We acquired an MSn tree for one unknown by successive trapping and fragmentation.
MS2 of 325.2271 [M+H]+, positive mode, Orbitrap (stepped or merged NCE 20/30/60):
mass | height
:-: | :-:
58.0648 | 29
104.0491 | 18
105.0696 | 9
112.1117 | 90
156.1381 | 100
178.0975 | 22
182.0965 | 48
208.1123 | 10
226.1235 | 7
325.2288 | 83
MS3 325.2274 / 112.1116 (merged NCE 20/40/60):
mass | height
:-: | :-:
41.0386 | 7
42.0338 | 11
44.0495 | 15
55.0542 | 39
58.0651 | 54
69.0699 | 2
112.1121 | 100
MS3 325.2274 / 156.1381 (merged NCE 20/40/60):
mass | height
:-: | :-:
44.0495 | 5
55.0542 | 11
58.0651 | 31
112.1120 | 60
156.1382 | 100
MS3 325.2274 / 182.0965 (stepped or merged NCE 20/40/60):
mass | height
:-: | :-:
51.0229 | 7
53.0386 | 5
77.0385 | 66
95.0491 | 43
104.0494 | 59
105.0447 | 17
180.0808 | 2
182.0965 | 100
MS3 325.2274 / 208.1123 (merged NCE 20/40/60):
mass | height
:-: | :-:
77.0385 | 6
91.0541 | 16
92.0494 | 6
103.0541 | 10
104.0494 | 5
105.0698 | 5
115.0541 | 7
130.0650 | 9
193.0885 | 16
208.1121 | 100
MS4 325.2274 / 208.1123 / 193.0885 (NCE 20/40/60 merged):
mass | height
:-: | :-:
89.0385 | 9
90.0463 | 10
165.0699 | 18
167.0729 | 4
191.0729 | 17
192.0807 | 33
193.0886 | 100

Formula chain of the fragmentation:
C21H29N2O+, minus C14H15NO gives C7H14N+
C21H29N2O+, minus C12H11N gives C9H18NO+
C21H29N2O+, minus C8H17NO gives C13H12N+
C21H29N2O+, minus C6H15NO gives C15H14N+, minus CH3 gives C14H11N+
Question: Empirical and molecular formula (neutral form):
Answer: C21H28N2O
Question: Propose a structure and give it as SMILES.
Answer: OC(CN1CCCCCC1)CN(c1ccccc1)c1ccccc1
